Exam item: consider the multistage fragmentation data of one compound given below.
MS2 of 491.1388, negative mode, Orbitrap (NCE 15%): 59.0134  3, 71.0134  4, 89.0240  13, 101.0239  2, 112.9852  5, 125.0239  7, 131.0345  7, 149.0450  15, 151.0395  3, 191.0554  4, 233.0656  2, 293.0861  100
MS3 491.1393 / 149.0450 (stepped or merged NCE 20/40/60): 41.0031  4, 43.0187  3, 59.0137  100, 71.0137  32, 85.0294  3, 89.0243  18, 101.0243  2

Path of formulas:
C20H27O14-, minus C15H18O9 gives C5H9O5-
{"adduct": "[M+HCOO]-", "formula": "C19H26O12", "smiles": "COC(=O)c1ccccc1OC1OC(COC2OCC(O)C(O)C2O)C(O)C(O)C1O", "name": "Gaultherin", "reported_from": "Paeonia tenuifolia, Paeonia anomala, Gaultheria pyroloides and others"}
